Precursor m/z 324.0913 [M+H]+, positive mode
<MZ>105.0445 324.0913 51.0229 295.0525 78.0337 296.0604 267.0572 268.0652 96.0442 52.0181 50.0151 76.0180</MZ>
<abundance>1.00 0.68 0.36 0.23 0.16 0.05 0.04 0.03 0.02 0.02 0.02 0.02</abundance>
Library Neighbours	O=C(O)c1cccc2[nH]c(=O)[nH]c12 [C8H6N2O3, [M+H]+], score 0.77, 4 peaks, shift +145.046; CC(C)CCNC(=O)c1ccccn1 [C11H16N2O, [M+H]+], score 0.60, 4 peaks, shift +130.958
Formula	C16H13N5OS
Precursor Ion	C16H14N5OS+
Smiles	c1cccc(-c2nn3c(-c4ccncc4)nnc3s2)c1OCC
Instrument	Orbitrap ID-X, MSn scans merged into one pseudo-MS2
Collision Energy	stepped or merged NCE 20/40/45/60
